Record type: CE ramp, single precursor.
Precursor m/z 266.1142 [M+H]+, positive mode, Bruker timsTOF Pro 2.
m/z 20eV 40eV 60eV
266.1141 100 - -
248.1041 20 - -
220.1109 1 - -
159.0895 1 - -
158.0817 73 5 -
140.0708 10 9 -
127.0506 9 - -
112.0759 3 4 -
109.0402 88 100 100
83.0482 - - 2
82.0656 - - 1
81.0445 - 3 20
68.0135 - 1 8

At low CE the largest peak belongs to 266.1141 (C12H16N3O4+); by high CE, 109.0402 (C5H5N2O+) is largest.
1. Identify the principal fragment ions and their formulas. 248.1041 C12H14N3O3+; 158.0817 C7H12NO3+; 140.0708 C7H10NO2+; 109.0402 C5H5N2O+; 81.0445 C4H5N2+
2. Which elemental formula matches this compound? C12H15N3O4
3. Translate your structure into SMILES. Cc1[nH]cnc1C(=O)N1CC2COCC2(C(=O)O)C1
